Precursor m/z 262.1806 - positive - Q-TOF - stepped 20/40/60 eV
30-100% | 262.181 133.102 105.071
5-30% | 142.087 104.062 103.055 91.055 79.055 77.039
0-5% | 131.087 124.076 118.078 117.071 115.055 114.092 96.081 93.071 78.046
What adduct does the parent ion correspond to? [M+H]+. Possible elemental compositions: C9H23N7S (-0.9 ppm), C16H23NO2 (+1.7 ppm), C13H24FNO3 (-2.7 ppm), C9H20FN7O (+7.6 ppm); 5 CHNOPSFCl formulas within 10 ppm. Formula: C16H23NO2. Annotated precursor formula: C16H24NO2+. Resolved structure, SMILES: CCCc1cccc(CN2CC(C(C)C(=O)O)C2)c1.
